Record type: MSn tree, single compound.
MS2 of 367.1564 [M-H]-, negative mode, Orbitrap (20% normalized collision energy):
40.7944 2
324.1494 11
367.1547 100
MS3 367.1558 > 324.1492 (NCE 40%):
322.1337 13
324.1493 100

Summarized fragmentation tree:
C23H19N4O- -(CHNO)-> C22H18N3-
Formula	C23H20N4O
Class	Quinoline carboxamides
Name	cFMS Receptor Inhibitor II
Smiles	C(N)(=O)c1cnc2cc(-c3ccncc3)ccc2c1Nc1ccc(C)c(C)c1
